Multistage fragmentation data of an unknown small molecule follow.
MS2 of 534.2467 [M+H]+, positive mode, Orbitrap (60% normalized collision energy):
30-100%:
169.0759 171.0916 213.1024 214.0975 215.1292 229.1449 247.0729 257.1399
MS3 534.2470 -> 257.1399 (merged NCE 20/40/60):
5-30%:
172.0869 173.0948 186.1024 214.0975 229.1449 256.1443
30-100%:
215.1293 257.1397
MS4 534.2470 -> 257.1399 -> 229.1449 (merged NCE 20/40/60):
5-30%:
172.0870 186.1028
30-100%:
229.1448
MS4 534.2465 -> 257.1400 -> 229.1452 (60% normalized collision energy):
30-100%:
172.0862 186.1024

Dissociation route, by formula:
C30H31F3N5O+ -(C16H14F3N)-> C14H17N4O+ -(CO)-> C13H17N4+
C30H31F3N5O+ -(C16H14F3N)-> C14H17N4O+ -(CO)-> C13H17N4+
Which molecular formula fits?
C30H30F3N5O
Predicted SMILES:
CNC(=O)CCc1cc(-c2ccc(-c3ccc(C(F)(F)F)cc3)cc2)nn1-c1ccc(N2CCNCC2)cc1
Title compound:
ILK-IN-2
